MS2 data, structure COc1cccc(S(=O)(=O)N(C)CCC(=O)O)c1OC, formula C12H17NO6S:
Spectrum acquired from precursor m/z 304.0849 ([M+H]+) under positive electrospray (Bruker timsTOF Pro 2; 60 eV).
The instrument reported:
MZ, int
77.0389, 23
79.0546, 4
92.0263, 3
121.0292, 100
122.0368, 56
Ion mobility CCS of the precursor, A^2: 158.2
